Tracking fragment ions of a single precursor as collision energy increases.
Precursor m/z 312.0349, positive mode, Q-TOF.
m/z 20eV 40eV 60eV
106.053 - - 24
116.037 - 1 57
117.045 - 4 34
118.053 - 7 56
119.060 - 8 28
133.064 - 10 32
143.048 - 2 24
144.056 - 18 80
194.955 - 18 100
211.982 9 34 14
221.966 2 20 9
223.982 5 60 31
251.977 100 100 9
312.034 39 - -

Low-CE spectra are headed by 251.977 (C9H7BrN3O+); high-CE spectra are headed by 194.955 (C7H4BrN2+).
ADDUCT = [M+H]+
FRAGMENTS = 251.977 C9H7BrN3O+, 223.982 C8H7BrN3+, 221.966 C8H5BrN3+, 211.982 C7H7BrN3+, 194.955 C7H4BrN2+, 144.056 C8H6N3+, 119.060 C7H7N2+, 118.053 C7H6N2+
FORMULA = C12H14BrN3O2
SMILES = CC(C)OCC(=O)Nc1ncc2[nH]ccc2c1Br
NAME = N-{4-bromo-1H-pyrrolo[2,3-c]pyridin-5-yl}-2-(propan-2-yloxy)acetamide
